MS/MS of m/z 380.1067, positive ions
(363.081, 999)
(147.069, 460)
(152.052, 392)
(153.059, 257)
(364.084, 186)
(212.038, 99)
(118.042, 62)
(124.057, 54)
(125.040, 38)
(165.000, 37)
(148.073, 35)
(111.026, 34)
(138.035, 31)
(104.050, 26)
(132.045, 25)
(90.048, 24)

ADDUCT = [M+NH4]+
CANDIDATE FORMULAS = C12H15F5N2O3S (+1.4 ppm), C17H15FN2O4S (-2.2 ppm), C14H15N6O2PS (+3.8 ppm), C10H12F6N6S (-5.4 ppm); 142 CHNOPSFCl formulas within 10 ppm
FORMULA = C17H15FN2O4S
PRECURSOR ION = C17H19FN3O4S+
SMILES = O=C1NCCc2ccc(S(=O)(=O)N3CCOc4ccc(F)cc43)cc21
INSTRUMENT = Bruker timsTOF Pro 2
COLLISION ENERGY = stepped 20/40/60 eV
CCS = 181.5
